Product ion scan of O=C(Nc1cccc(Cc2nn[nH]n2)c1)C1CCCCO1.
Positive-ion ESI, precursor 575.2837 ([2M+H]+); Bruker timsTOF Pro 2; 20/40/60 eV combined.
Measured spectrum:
288.147 <999> = C14H18N5O2+
190.124 <236> = C12H16NO+
176.096 <61>
71.050 <55> = C4H7O+
CCS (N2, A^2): 239.5
